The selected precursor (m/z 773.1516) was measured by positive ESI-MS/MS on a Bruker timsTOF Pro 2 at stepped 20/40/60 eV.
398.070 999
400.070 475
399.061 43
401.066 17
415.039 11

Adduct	[2M+Na]+
Formula	C18H18ClN3O2S
Rdbe	11
